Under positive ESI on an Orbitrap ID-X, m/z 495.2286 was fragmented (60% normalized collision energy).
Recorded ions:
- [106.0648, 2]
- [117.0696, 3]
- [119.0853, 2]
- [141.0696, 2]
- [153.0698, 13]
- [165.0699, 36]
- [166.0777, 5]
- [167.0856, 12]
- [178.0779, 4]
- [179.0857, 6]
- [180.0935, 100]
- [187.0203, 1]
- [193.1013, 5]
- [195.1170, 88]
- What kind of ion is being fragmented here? [M+H]+
- Write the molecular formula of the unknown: C31H30N2O4
- Candidate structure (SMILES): Cc1ccc(C(NC(=O)Cc2ccc3oc(C(O)c4c(C)noc4C)cc3c2)c2ccccc2)c(C)c1
